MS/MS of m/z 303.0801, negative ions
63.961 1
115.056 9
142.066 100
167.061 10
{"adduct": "[M-H]-", "formula": "C15H16N2O3S", "fragments": "167.061 C11H7N2-; 142.066 C10H8N-", "smiles": "c1ccc(-c2c[nH]cc2C(=O)NC2CCS(=O)(=O)C2)cc1", "instrument": "Bruker timsTOF Pro 2", "collision_energy": "60 eV", "ccs": "188.2"}
